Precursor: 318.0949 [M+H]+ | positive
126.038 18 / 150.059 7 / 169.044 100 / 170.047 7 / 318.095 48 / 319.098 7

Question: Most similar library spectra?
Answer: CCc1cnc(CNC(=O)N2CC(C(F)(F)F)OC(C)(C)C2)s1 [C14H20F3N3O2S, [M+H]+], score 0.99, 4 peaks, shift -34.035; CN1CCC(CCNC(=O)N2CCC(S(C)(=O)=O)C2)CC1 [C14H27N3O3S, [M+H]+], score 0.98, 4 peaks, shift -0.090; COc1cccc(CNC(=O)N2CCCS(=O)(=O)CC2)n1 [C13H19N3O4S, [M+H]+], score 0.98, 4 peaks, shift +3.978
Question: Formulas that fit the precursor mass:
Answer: C12H19N3O3S2 (+2.6 ppm), C15H10F3N5 (-3.8 ppm), C12H11F4N5O (-7.4 ppm), C14H20ClNO3S (+7.5 ppm); 56 CHNOPSFCl formulas within 10 ppm
Question: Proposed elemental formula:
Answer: C12H19N3O3S2
Question: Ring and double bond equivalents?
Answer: 5
Question: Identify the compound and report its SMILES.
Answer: CCc1cnc(CNC(=O)N2CCCS(=O)(=O)CC2)s1
Question: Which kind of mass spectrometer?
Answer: Bruker timsTOF Pro 2
Question: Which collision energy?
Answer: 20 eV
Question: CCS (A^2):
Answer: 168.2
